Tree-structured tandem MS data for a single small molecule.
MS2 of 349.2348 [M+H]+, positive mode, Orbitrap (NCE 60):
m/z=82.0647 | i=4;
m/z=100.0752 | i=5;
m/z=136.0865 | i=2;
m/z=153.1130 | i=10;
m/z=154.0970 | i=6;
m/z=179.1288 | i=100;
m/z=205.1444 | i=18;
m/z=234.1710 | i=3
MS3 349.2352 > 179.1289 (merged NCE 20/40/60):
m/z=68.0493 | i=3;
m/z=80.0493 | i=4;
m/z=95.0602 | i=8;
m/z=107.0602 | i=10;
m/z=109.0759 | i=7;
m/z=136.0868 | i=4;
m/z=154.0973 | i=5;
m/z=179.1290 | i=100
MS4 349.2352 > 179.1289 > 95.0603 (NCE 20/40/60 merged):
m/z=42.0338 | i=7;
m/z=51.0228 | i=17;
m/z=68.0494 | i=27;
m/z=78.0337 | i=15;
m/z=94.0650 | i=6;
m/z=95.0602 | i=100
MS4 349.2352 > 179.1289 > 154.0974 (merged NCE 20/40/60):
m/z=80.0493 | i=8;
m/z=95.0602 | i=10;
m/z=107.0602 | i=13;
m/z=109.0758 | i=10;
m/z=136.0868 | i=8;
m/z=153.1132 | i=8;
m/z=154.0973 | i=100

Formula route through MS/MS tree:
C17H29N6O2+ -(C8H14N2O2)-> C9H15N4+ -(C4H8N2)-> C5H7N2+
Determine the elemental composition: C17H28N6O2. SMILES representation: Cc1cc(N(C)C)nc(N2CCN(CC(=O)N3CCOCC3)CC2)n1.
